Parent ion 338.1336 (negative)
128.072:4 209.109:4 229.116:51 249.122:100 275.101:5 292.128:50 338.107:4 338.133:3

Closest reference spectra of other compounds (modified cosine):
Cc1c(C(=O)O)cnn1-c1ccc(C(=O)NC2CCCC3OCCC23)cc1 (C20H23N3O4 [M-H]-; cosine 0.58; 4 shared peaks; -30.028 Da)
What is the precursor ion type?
[M+HCOO]-
Chemical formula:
C12H18F3N3O2
Proposed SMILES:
NC(=O)NC1(C(=O)NC2CCC(C(F)(F)F)CC2)CC1
Library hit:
1-(carbamoylamino)-N-[4-(trifluoromethyl)cyclohexyl]cyclopropane-1-carboxamide
MS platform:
Bruker timsTOF Pro 2
CE:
20/40/60 eV combined
Collision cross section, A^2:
174.2
